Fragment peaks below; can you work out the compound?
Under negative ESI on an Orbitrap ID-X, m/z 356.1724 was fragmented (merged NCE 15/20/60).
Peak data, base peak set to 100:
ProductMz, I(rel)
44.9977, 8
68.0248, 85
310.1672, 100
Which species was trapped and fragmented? [M+HCOO]-. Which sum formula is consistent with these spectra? C17H21N5O. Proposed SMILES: CC(C)C(Cn1ccnn1)NC(=O)Cn1ccc2ccccc21.
